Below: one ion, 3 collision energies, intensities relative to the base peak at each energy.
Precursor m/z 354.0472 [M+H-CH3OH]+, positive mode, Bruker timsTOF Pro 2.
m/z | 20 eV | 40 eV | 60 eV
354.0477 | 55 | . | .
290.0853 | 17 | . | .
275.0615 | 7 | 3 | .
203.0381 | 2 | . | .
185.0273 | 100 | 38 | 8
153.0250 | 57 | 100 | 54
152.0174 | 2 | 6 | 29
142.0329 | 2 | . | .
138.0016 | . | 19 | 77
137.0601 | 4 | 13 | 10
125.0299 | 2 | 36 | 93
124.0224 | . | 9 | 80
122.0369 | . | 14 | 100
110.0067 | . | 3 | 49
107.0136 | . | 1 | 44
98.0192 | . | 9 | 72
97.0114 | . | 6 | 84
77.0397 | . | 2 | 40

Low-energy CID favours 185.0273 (C8H9O3S+), whereas high-energy CID favours 122.0369 (C7H6O2+).
formula	C16H19NO6S2
smiles	COC(=O)c1c(NS(=O)(=O)c2cc(OC)cc(OC)c2)sc(C)c1C
